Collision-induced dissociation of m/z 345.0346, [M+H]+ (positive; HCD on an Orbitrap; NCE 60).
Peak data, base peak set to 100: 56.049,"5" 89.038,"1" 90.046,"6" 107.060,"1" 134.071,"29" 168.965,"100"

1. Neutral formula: C15H13BrN4O
2. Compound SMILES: Cc1cn2nc(C(=O)NCc3ccc(Br)cc3)ccc2n1
